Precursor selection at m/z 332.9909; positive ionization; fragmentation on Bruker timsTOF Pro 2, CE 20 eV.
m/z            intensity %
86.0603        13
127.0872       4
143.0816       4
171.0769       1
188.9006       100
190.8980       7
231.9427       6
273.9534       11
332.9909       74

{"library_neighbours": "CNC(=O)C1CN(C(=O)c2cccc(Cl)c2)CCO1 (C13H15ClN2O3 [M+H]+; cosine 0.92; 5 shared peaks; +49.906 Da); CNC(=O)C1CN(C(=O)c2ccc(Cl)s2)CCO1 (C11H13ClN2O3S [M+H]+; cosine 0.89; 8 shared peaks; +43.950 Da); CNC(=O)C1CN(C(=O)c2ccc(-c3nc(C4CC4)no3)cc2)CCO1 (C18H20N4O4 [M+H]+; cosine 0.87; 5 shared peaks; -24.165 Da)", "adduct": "[M+H]+", "formula": "C11H13BrN2O3S", "rdbe": "6", "groups": "amide; morpholine; thiophene; aryl bromide", "name": "4-(5-bromothiophene-3-carbonyl)-N-methylmorpholine-2-carboxamide", "smiles": "CNC(=O)C1CN(C(=O)c2csc(Br)c2)CCO1"}
